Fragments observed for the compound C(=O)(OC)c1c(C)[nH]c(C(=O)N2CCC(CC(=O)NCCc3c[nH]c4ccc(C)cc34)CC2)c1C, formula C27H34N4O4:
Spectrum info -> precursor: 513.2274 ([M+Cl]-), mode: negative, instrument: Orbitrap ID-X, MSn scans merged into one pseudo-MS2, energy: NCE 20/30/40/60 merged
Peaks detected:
(41.9984,8) [CNO-] (67.0296,8) (141.1028,68) [C7H13N2O-] (156.0818,6) [C11H10N-] (171.0928,10) [C11H11N2-] (199.0874,8) [C12H11N2O-]
(281.1659,3) [C18H21N2O-] (296.1774,7) [C18H22N3O-] (298.1923,100) [C18H24N3O-] (445.2244,14) [C26H29N4O3-] (477.2514,68) [C27H33N4O4-]
